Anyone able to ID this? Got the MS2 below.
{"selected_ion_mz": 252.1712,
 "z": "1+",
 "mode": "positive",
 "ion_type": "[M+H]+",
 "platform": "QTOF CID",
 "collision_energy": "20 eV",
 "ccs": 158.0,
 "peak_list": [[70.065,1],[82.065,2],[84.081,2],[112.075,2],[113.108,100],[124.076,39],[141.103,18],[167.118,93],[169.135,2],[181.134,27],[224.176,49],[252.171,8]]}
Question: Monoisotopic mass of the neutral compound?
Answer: 251.1634
Question: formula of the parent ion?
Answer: C13H22N3O2+
Question: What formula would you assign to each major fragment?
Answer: 224.176 C12H22N3O+, 181.134 C10H17N2O+, 167.118 C9H15N2O+, 124.076 C7H10NO+, 113.108 C6H13N2+
Question: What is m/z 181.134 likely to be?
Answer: C10H17N2O+
Question: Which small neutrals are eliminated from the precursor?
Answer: CO (carbon monoxide) to 224.176
Question: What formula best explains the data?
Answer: C13H21N3O2
Question: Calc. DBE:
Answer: 5
Question: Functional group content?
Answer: lactam; tertiary amine
Question: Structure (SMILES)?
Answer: CC(C)c1cnc(CN2CCCNC(=O)C2C)o1
Question: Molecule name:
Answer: (3S)-3-methyl-4-{[5-(propan-2-yl)-1,3-oxazol-2-yl]methyl}-1,4-diazepan-2-one
